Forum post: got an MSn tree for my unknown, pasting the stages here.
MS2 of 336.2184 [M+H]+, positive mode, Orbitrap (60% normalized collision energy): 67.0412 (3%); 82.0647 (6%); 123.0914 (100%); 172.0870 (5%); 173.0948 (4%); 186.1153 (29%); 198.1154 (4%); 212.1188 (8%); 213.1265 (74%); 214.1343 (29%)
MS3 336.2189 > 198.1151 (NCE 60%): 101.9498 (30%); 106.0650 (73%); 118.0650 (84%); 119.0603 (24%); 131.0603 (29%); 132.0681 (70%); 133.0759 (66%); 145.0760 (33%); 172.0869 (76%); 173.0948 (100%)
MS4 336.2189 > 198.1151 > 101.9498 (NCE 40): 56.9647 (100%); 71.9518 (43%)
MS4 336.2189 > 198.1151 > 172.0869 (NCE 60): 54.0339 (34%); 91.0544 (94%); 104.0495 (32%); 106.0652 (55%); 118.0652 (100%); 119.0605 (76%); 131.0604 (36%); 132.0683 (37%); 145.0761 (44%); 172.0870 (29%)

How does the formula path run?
C20H26N5+ -(C7H12N3)-> C13H14N2+
formula: C20H25N5
smiles: Cc1cc(C(C)Nc2ccc(-c3cn4c(n3)CCCC4)cc2)nn1C
